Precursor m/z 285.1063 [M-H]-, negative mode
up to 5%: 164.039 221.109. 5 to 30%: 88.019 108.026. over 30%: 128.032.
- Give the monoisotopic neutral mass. 286.1129
- Which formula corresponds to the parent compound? C13H16F2N2O3
- Fragment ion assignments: 128.032 C6H4F2N-, 108.026 C6H3FN-, 88.019 C6H2N-
- Please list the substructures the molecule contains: carboxylic acid; amide; pyridine
- Canonical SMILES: CC(C)(C)C(NC(=O)c1ccc(C(F)F)nc1)C(=O)O
- Which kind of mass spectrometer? Bruker timsTOF Pro 2
- Collision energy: 40 eV
- CCS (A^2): 166.0
